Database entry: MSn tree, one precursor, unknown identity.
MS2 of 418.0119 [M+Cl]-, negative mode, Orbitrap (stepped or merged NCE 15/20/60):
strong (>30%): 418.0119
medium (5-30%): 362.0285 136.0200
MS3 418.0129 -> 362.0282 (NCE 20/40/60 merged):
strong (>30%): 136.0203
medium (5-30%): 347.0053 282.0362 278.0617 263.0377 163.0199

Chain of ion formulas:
C17H12ClF3NO4S- -(ClFH2)-> C17H10F2NO4S-
Molecular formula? C17H12F3NO4S. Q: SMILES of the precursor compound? CS(=O)(=O)c1ccc(Oc2cc(F)cc(C#N)c2)c2c1C(O)C(F)(F)C2.
